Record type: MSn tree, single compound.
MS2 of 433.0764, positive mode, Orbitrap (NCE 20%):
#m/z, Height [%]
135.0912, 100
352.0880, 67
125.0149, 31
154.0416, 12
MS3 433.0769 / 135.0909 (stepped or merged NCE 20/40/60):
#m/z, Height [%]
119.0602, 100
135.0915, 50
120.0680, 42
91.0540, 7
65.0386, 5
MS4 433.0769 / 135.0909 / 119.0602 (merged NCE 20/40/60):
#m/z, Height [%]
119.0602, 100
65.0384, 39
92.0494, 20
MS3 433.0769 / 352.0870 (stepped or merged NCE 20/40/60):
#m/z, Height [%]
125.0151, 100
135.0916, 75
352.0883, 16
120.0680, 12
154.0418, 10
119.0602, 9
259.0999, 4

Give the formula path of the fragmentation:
C16H22ClN4O4S2+, minus C8H11ClN2O4S2 gives C8H11N2+, minus CH4 gives C7H7N2+
C16H22ClN4O4S2+, minus H3NO2S gives C16H19ClN3O2S+
Question: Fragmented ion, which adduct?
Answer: [M+NH4]+
Question: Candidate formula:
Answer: C16H18ClN3O4S2
Question: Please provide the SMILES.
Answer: c1(CS(=O)(=O)NCCN2c3ccccc3N(C)S2(=O)=O)ccc(Cl)cc1
